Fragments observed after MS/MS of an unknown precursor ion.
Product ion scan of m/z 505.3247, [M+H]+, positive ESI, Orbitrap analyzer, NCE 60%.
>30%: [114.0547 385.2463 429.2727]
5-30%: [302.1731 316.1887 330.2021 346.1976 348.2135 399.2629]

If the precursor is [M+H]+, then M = 505.3247 - 1.0073 = 504.3174 Da.
Accurate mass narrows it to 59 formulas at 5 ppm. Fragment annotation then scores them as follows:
C24H40N8O4 +0.3 ppm, 100%
C24H48N4O3S2 +1.3 ppm, 94%
C29H42F2N2O3 +2.1 ppm, 86%
C22H45N6O5P -2.9 ppm, 93%
C23H44N4O8 +3.0 ppm, 86%
Top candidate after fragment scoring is C24H40N8O4 at +0.3 ppm with RDBE 9.
Fragment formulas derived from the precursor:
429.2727 C21H33N8O2+, loss of C3H8O2
385.2463 C19H29N8O+, loss of C5H12O3
348.2135 C16H26N7O2+, loss of C8H15NO2
346.1976 C16H24N7O2+, loss of C8H17NO2
330.2021 C16H24N7O+, loss of C8H17NO3
316.1887 C15H22N7O+, loss of C9H19NO3
302.1731 C14H20N7O+, loss of C10H21NO3
Which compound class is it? Organic nitrogen compounds > Organonitrogen compounds > Amines
Taken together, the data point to dipyridamole (C24H40N8O4; OCCN(CCO)c1nc(N2CCCCC2)c2nc(N(CCO)CCO)nc(N3CCCCC3)c2n1).
